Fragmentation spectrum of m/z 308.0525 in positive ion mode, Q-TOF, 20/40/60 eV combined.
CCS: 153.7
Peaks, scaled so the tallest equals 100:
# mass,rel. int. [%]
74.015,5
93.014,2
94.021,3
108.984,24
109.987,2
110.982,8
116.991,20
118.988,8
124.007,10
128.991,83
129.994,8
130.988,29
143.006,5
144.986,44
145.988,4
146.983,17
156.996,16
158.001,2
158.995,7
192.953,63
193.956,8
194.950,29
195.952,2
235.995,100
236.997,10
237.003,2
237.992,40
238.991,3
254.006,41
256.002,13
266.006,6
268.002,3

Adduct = [M+H]+
Formula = C12H15ClFNO3S
Smiles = CC1CCOCCN1S(=O)(=O)c1c(F)cccc1Cl
